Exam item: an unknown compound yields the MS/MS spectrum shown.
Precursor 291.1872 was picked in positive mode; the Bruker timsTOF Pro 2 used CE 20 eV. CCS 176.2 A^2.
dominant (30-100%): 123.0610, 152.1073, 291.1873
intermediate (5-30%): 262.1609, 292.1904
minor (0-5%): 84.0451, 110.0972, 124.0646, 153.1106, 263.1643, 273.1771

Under [M+H]+, neutral M equals 291.1872 - 1.0073 = 290.1799 Da.
Candidate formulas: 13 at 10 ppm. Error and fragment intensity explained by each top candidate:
C17H23FN2O +1.7 ppm, 79%
C14H24F2N2O2 -2.3 ppm, 38%
C7H21F3N8O +3.0 ppm, 46%
C9H22N8O3 -5.4 ppm, 36%
C12H26N4O2S +7.8 ppm, 36%
Record: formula C17H23FN2O; mass accuracy +1.7 ppm; RDBE 7; chosen by fragment support.
Diagnostic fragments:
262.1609 C16H21FNO+, loss of CH3N
152.1073 C9H14NO+, loss of C8H10FN
123.0610 C8H8F+, loss of C9H16N2O
Fragmentation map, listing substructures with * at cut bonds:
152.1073 *C(=O)C1CC1C1CCNCC1
123.0610 *Cc1ccc(F)c(C)c1
Taken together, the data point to (1R,2S)-N-[(4-fluoro-3-methylphenyl)methyl]-2-(piperidin-4-yl)cyclopropane-1-carboxamide (C17H23FN2O; Cc1cc(CNC(=O)C2CC2C2CCNCC2)ccc1F).
